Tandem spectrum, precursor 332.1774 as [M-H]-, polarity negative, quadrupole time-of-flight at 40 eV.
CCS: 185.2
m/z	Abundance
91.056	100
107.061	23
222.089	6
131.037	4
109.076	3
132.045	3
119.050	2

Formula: C21H23N3O
Smiles: N#CC1CCN(C(=O)NC(Cc2ccccc2)c2ccccc2)CC1
Name: 4-cyano-N-(1,2-diphenylethyl)piperidine-1-carboxamide
